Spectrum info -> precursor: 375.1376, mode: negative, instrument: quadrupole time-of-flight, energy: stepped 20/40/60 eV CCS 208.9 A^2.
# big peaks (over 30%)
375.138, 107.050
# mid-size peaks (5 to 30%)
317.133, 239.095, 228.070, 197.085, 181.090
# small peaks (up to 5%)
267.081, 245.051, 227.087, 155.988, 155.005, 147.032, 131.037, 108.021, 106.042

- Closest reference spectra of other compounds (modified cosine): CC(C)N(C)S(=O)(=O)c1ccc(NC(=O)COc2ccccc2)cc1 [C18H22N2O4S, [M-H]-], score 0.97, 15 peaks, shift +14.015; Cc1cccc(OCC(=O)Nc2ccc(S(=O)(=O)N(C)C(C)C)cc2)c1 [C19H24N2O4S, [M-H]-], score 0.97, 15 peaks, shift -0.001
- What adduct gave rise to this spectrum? [M-H]-
- Candidate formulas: C19H24N2O4S (-2.1 ppm), C11H26ClFN6O3S (-2.9 ppm), C18H22FN4O2P (-4.2 ppm), C20H22F2N2OS (+7.4 ppm), C17H27ClFN2O2P (-9.0 ppm); 109 CHNOPSFCl formulas within 10 ppm
- What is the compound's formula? C19H24N2O4S
- Structure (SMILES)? Cc1ccccc1OCC(=O)Nc1ccc(S(=O)(=O)N(C)C(C)C)cc1
- Identify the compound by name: N-{4-[methyl(propan-2-yl)sulfamoyl]phenyl}-2-(2-methylphenoxy)acetamide
